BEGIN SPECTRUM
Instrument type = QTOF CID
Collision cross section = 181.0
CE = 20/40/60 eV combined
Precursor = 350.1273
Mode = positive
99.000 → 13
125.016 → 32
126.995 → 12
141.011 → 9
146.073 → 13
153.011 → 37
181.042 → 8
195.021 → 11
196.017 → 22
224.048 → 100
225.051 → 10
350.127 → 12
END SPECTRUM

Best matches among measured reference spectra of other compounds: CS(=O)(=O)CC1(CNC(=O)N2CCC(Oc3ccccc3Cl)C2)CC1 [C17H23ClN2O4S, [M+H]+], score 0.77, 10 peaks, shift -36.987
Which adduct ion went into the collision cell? [M+H]+
What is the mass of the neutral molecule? 349.1193
Molecular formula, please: C17H20ClN3O3
Product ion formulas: 224.048 C11H11ClNO2+, 196.017 C9H7ClNO2+, 195.021 C10H8ClO2+, 153.011 C8H6ClO+, 141.011 C7H6ClO+, 126.995 C6H4ClO+, 125.016 C7H6Cl+, 99.000 C5H4Cl+
What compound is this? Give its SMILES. CCc1onc(C)c1NC(=O)N1CCC(Oc2ccccc2Cl)C1
